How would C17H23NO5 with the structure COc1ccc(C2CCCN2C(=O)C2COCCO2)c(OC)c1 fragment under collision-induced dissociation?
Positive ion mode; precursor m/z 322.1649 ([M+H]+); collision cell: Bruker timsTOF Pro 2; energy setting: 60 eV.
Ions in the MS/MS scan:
Tall: 70.065 77.039 91.055 115.055 121.066 133.066 145.065 161.060
